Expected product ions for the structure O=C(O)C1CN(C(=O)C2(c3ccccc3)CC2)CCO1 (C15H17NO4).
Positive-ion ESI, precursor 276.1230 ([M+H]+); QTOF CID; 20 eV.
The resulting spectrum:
117.070, int 100
145.066, int 38
276.124, int 11
248.129, int 5
130.050, int 3
115.055, int 3
230.119, int 2
